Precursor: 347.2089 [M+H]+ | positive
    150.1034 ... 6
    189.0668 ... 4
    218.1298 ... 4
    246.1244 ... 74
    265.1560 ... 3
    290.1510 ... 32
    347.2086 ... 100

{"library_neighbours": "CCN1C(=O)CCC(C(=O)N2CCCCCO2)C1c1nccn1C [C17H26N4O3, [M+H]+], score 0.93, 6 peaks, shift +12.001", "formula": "C18H26N4O3", "smiles": "Cn1ccnc1C1C(C(=O)N2CCCCCO2)CCC(=O)N1C1CC1", "name": "(5S,6S)-1-cyclopropyl-6-(1-methyl-1H-imidazol-2-yl)-5-(1,2-oxazepane-2-carbonyl)piperidin-2-one", "instrument": "Bruker timsTOF Pro 2", "collision_energy": "20 eV", "ccs": "179.3"}
